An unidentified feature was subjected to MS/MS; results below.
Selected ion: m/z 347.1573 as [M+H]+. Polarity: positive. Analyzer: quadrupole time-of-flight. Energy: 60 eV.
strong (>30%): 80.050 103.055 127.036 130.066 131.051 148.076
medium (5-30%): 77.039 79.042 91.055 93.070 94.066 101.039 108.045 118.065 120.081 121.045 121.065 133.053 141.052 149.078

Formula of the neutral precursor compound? C19H20F2N2O2. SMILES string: CN(C(=O)CCc1ccc(F)cc1F)C1CCOC1c1cccnc1. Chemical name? 3-(2,4-difluorophenyl)-N-methyl-N-[(2R,3S)-2-(pyridin-3-yl)oxolan-3-yl]propanamide.
